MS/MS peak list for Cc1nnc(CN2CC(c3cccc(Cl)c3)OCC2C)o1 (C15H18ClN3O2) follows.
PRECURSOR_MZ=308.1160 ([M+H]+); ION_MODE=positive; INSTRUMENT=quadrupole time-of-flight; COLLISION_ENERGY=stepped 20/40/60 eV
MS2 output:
103.0546: 13 "C8H7+"; 125.0157: 11 "C7H6Cl+"; 130.0656: 9 "C9H8N+"; 139.0315: 10 "C8H8Cl+"; 194.0737: 27 "C11H13ClN+"; 224.0842: 100 "C12H15ClNO+"
Ion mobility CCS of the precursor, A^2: 175.2
